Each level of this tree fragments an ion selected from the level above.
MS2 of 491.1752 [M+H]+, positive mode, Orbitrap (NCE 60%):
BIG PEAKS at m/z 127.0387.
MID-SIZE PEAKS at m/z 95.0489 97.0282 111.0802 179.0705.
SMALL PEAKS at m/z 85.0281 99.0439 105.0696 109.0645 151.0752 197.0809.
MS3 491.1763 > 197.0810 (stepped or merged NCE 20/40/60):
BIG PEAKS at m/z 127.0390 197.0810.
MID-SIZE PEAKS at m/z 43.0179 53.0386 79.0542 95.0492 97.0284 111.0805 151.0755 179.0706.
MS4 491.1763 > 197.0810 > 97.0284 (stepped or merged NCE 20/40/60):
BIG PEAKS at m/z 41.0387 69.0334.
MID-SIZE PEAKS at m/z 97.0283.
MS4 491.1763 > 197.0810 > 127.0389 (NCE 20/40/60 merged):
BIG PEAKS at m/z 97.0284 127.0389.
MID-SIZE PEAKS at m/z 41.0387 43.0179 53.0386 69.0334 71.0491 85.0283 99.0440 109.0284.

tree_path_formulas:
C21H31O13+ -(C11H18O9)-> C10H13O4+ -(C5H8O2)-> C5H5O2+
C21H31O13+ -(C11H18O9)-> C10H13O4+ -(C4H6O)-> C6H7O3+
FORMULA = C21H30O13
SMILES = C=CC1C(OC2OC(COC3OCC(O)(CO)C3O)C(O)C(O)C2O)OC=C2C(=O)OCCC21
NAME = 6'-O-beta-D-Apiofuranosylsweroside
